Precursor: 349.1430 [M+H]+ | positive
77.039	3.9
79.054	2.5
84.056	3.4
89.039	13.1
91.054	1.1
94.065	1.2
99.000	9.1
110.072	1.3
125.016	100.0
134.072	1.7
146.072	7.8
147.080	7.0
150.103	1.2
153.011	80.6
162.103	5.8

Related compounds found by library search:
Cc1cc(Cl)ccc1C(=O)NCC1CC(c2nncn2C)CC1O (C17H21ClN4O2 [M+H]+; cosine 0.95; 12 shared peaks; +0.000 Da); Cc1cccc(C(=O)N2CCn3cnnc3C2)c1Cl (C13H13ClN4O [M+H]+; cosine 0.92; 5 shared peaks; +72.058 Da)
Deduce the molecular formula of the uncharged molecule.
C17H21ClN4O2
Product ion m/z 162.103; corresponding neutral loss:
C8H10ClNO2
Candidate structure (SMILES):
Cc1cccc(C(=O)NCC2CC(c3nncn3C)CC2O)c1Cl
Identity:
2-chloro-N-{[(1R,2R,4S)-2-hydroxy-4-(4-methyl-4H-1,2,4-triazol-3-yl)cyclopentyl]methyl}-3-methylbenzamide
Instrument:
Bruker timsTOF Pro 2
CE:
60 eV
Collision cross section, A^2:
181.5
